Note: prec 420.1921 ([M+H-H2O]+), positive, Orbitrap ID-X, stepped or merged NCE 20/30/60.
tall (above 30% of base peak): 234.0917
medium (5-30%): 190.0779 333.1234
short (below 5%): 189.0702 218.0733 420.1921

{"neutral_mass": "437.1951", "candidate_formulas": "C24H27N3O5 (+0.7 ppm), C16H28F5N3O5 (+1.1 ppm), C14H28FN9O4S (-3.5 ppm); 71 CHNOPSFCl formulas within 5 ppm", "formula": "C24H27N3O5", "precursor_ion": "C24H26N3O4+", "fragments": "333.1234 C20H17N2O3+, 234.0917 C16H12NO+, 190.0779 C15H10+", "smiles": "CC(O)C(NC(=O)c1ccc(C#Cc2ccc(CN3CCOCC3)cc2)cc1)C(=O)NO"}
